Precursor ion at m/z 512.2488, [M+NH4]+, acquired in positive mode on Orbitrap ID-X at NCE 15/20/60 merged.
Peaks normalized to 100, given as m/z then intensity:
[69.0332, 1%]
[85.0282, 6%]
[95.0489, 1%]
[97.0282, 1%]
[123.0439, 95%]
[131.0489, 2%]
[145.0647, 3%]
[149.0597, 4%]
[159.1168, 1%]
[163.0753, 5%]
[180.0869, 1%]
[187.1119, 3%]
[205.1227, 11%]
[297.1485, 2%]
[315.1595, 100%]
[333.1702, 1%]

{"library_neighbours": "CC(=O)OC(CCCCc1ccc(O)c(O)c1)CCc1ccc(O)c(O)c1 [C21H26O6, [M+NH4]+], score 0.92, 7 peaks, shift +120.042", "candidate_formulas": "C25H34O10 (-0.5 ppm), C15H40ClN8O2PS2 (+1.6 ppm), C22H34F4N4S2 (-2.3 ppm), C15H36Cl2N8O6 (+3.0 ppm), C13H32ClFN10O7 (+4.4 ppm); 143 CHNOPSFCl formulas within 5 ppm", "formula": "C25H34O10", "precursor_ion": "C25H38NO10+", "np_class": "Shikimates and Phenylpropanoids / Diarylheptanoids", "smiles": "OC1C(OC(CCCCc2ccc(O)c(O)c2)CCc2ccc(O)c(O)c2)OC(CO)C(O)C1O", "name": "Rubranoside A"}
